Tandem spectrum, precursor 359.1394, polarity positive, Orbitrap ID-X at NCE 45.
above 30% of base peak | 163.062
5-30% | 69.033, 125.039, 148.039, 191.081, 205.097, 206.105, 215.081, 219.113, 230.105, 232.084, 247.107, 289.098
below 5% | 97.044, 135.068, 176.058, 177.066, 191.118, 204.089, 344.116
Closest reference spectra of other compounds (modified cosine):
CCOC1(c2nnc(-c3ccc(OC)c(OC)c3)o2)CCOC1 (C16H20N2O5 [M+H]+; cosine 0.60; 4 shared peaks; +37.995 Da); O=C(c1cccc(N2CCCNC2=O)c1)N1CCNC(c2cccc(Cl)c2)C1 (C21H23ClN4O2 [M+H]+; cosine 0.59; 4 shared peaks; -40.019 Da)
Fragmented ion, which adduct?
[M+H]+
So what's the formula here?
C19H19FN2O4
Formula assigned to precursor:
C19H20FN2O4+
Unsaturation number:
11
Assigned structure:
O=C(COc1ccccc1F)Nc1ccc(OC)c(N2CCCC2=O)c1
Identity:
2-(2-fluorophenoxy)-N-[4-methoxy-3-(2-oxopyrrolidin-1-yl)phenyl]acetamide
